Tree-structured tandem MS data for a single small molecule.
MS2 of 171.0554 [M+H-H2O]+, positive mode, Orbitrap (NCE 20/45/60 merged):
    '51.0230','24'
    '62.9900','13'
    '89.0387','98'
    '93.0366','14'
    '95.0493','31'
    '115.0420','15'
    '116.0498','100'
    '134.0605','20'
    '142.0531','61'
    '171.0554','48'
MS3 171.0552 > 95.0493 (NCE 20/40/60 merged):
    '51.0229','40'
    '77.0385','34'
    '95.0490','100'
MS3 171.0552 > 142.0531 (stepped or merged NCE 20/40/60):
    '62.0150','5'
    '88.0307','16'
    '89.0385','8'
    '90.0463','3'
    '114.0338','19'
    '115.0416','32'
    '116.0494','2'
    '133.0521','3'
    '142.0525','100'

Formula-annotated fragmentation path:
C10H7N2O+ -(CHO)-> C9H6N2+
Composition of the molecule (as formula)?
C10H8N2O2
Write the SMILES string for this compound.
c1(C(=O)O)ccn(-c2ccccc2)n1
